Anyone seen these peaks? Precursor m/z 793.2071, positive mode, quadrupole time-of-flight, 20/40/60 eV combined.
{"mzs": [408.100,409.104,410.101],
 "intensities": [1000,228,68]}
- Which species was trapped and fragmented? [2M+Na]+
- Chemical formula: C19H19N3O4S
